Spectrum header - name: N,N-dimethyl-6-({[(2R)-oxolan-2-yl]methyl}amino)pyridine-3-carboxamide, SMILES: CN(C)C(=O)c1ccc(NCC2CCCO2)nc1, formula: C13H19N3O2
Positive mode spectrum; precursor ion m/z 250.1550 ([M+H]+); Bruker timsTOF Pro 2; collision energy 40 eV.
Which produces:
123.056	100	C6H7N2O+
166.098	76	C8H12N3O+
121.040	68	C6H5N2O+
178.098	42	C9H12N3O+
135.056	32	C7H7N2O+
149.072	28	C8H9N2O+
106.029	28	C6H4NO+
85.065	21	C5H9O+
72.044	19	C3H6NO+
67.055	13	C5H7+
78.034	13	C5H4N+
205.097	12	C11H13N2O2+
93.045	12	C5H5N2+
250.155	10	C13H20N3O2+
97.077	10
190.098	9	C10H12N3O+
